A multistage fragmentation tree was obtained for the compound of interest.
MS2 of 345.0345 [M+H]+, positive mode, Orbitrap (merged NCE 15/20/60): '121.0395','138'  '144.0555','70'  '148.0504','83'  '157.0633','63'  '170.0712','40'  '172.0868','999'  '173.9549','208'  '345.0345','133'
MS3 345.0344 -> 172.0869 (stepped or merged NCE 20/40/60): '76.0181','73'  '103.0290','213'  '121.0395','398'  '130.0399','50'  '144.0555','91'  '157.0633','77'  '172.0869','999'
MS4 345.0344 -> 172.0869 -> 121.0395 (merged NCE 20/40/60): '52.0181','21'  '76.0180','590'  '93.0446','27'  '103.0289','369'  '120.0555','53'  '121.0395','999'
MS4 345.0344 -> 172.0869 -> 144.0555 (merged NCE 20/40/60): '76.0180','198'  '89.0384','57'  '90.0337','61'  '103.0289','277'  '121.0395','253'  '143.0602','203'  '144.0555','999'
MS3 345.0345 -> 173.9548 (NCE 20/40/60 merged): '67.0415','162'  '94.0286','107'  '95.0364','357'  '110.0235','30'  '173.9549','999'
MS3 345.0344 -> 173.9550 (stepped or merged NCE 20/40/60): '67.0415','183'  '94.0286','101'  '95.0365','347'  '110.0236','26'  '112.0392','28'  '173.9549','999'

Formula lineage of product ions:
C15H14BrN4O+ -(C5H4BrNO)-> C10H10N3+ -(C2H4)-> C8H6N3+
C15H14BrN4O+ -(C10H9N3)-> C5H5BrNO+
C15H14BrN4O+ -(C10H9N3)-> C5H5BrNO+
1. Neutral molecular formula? C15H13BrN4O
2. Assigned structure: N#Cc1cccc(N2CCC(Oc3ccncc3Br)C2)n1
